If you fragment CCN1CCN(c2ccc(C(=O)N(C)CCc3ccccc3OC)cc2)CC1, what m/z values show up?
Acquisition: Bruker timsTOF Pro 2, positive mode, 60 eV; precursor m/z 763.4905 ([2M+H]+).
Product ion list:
**HIGH [above 30% of base peak]** 217.134 [C13H17N2O+]	382.249 [C23H32N3O2+]
**MID [5-30%]** 135.081 [C9H11O+]	192.103 [C11H14NO2+]
**LOW [below 5%]** 146.062
CCS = 279.5
